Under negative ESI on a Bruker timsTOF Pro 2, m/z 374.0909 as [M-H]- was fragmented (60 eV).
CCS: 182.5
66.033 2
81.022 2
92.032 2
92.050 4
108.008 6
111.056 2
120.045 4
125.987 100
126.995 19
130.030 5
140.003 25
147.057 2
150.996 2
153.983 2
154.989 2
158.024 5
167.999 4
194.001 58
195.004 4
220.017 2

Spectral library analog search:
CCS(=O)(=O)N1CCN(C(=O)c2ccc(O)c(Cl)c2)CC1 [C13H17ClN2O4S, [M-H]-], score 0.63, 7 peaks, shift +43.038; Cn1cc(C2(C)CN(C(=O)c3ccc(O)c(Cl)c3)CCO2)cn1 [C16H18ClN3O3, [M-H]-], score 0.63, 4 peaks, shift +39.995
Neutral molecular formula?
C18H18ClN3O4
In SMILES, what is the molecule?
c1(Cl)cc(C(=O)N2CC3CC2C3c2ocnc2C(=O)N(C)C)ccc1O
